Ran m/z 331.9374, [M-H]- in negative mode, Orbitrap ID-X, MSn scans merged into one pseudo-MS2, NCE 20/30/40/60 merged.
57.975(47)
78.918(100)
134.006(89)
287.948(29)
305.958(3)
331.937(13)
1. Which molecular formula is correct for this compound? C14H8BrNO2S
2. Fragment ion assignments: 287.948 C13H7BrNS-, 134.006 C7H4NS-, 78.918 Br-
3. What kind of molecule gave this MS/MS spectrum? Benzothiazoles
4. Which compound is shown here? 2-(2-bromophenyl)-1,3-benzothiazole-6-carboxylic acid
5. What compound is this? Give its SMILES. O=C(O)c1ccc2nc(-c3ccccc3Br)sc2c1
